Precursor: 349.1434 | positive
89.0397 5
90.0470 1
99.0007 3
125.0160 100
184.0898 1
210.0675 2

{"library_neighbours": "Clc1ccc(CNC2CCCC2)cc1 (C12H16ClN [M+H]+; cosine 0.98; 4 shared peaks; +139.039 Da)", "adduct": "[M+H]+", "candidate_formulas": "C14H21F5O4 (+0.4 ppm), C17H21ClN4O2 (+2.4 ppm), C16H25ClO6 (+6.2 ppm), C15H20ClF3N4 (+9.4 ppm); 81 CHNOPSFCl formulas within 10 ppm", "formula": "C17H21ClN4O2", "diagnostic_ions": "125.0160 = chlorobenzyl", "rdbe": "9", "groups": "urea, benzene ring, aryl chloride", "smiles": "CC(C)N(Cc1cccc(Cl)c1)C(=O)NCc1nc(C2CC2)no1", "name": "1-[(3-chlorophenyl)methyl]-3-[(3-cyclopropyl-1,2,4-oxadiazol-5-yl)methyl]-1-(propan-2-yl)urea", "instrument": "Bruker timsTOF Pro 2", "collision_energy": "stepped 20/40/60 eV", "ccs": "258.0"}
